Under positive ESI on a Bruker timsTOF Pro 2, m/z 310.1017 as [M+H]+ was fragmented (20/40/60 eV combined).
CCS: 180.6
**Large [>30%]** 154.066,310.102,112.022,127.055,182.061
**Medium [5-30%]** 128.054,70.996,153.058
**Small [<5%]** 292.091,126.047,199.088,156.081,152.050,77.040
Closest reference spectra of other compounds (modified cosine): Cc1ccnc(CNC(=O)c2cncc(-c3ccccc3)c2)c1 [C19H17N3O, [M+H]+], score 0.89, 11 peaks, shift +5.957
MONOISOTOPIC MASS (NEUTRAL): 309.0936
Chemical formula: C17H15N3OS
Which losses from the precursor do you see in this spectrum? H2O (water) to 292.091
List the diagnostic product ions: 77.040 = phenyl
Degree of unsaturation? 12
Which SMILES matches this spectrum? Cc1nc(CNC(=O)c2cncc(-c3ccccc3)c2)cs1
